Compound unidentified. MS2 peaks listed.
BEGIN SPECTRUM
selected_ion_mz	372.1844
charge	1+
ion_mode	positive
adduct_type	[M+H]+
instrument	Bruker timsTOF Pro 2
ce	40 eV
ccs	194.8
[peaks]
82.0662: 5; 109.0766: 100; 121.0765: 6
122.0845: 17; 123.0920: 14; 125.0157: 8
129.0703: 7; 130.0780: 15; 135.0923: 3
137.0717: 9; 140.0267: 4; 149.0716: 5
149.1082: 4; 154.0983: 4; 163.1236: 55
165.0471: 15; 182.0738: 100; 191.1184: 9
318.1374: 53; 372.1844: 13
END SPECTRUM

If [M+H]+ is correct, the neutral compound is 372.1844 - 1.0073 = 371.1771 Da.
The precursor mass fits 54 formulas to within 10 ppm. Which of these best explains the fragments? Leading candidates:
C21H26ClN3O +1.8 ppm, 100%
C20H26N3O2P +2.3 ppm, 100%
C19H22FN5O2 +3.7 ppm, 100%
C14H23ClFN9 +6.0 ppm, 99%
C22H21N5O +6.8 ppm, 95%
Same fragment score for C21H26ClN3O and C20H26N3O2P; reported formula C21H26ClN3O (error +1.8 ppm, RDBE 10).
Candidate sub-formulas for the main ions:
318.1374 C17H21ClN3O+, loss of C4H6
182.0738 C10H13ClN+, loss of C11H14N2O
163.1236 C10H15N2+, loss of C11H12ClNO
122.0845 C7H10N2+, loss of C14H17ClNO
109.0766 C6H9N2+, loss of C15H18ClNO
Fragment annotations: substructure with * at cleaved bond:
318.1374 *n1nc(C)c(CC(=O)NC2(c3ccc(Cl)cc3)CC2C)c1C
182.0738 *NC1(c2ccc(Cl)cc2)CC1C
163.1236 *Cc1c(C)nn(CC2CC2)c1C
122.0845 *Cc1c(C)nn(C*)c1C
Result: N-[1-(4-chlorophenyl)-2-methylcyclopropyl]-2-[1-(cyclopropylmethyl)-3,5-dimethyl-1H-pyrazol-4-yl]acetamide | C21H26ClN3O | Cc1nn(CC2CC2)c(C)c1CC(=O)NC1(c2ccc(Cl)cc2)CC1C
